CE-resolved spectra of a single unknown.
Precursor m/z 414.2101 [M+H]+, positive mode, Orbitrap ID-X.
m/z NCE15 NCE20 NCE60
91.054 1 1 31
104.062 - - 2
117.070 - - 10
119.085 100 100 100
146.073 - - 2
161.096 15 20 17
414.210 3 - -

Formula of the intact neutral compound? C24H31NO3S
Can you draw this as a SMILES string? CCc1ccc(CN(C(=O)c2ccc(C(C)(C)C)cc2)C2CCS(=O)(=O)C2)cc1
